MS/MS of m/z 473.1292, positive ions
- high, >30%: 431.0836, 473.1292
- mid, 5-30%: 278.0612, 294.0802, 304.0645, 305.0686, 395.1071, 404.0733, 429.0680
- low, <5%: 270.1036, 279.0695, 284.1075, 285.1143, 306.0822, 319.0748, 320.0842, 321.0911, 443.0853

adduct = [M+H]+
neutral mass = 472.1222
formula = C27H22Cl2N4
precursor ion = C27H23Cl2N4+
neutral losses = C3H6 (propene) to 431.0836
smiles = CC(C)N=c1cc2n(-c3ccc(Cl)cc3)c3ccccc3nc-2cc1Nc1ccc(Cl)cc1
name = clofazimine
instrument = Orbitrap ID-X
collision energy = merged NCE 20/60
